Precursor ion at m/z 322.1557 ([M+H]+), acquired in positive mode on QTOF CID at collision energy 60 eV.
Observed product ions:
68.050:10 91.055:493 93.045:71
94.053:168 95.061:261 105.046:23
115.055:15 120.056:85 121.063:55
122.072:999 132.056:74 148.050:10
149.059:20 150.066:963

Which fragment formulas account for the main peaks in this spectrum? 150.066 C7H8N3O+, 122.072 C6H8N3+, 95.061 C5H7N2+, 94.053 C5H6N2+, 91.055 C7H7+. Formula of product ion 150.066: C7H8N3O+. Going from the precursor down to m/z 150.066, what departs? C12H12O. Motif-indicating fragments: 91.055 = benzyl/tropylium. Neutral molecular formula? C19H19N3O2. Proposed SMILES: O=C1CN(C(=O)CC2CC2Cc2ccccc2)c2ccncc2N1.
